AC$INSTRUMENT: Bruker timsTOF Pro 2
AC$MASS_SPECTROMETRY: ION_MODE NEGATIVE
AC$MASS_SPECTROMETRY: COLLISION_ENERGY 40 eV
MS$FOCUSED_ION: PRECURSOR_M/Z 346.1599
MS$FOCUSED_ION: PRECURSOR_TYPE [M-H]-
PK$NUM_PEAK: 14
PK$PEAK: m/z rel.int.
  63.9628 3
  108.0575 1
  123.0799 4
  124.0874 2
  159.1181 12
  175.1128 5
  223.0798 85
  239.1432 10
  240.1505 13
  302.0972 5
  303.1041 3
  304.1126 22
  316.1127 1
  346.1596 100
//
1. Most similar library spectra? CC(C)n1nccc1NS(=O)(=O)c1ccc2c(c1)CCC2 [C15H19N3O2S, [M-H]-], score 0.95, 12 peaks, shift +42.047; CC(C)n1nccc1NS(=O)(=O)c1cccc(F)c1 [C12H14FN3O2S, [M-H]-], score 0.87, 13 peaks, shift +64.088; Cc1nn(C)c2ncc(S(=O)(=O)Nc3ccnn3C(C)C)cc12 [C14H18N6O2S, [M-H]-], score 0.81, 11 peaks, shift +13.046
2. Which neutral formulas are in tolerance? C12H24F3N3O5 (+1.1 ppm), C18H25N3O2S (+1.2 ppm), C10H21N9O5 (+1.8 ppm), C15H24ClF2N5 (-4.8 ppm); 51 CHNOPSFCl formulas within 10 ppm
3. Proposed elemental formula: C18H25N3O2S
4. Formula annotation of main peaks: 304.1126 C15H18N3O2S-; 303.1041 C15H17N3O2S-; 302.0972 C15H16N3O2S-; 223.0798 C12H15O2S-; 159.1181 C12H15-
5. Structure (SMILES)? CC(C)n1nccc1NS(=O)(=O)c1ccc(C2CCCCC2)cc1
6. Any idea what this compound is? 4-cyclohexyl-N-[1-(propan-2-yl)-1H-pyrazol-5-yl]benzene-1-sulfonamide
